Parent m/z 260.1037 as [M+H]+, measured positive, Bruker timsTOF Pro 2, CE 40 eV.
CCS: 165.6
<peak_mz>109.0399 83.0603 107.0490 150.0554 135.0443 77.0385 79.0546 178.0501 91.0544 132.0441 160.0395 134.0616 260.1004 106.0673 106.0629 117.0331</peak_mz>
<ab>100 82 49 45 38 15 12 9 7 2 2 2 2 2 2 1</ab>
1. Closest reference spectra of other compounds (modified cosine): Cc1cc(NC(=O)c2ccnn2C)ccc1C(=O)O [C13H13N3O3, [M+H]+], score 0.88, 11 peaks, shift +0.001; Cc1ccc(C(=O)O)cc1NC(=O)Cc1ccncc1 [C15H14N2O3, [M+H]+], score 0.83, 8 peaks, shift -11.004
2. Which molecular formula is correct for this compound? C13H13N3O3
3. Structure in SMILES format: O=C(O)c1ccc(NC(=O)c2ccnn2C)c(C)c1
